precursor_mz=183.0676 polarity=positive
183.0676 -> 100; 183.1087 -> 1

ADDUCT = [M]+
NEUTRAL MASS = 183.0684
CANDIDATE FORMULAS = C12H9NO (-1.4 ppm), C4H11ClFN5 (-3.0 ppm)
FORMULA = C12H9NO
INSTRUMENT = Orbitrap ID-X
COLLISION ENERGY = NCE 15
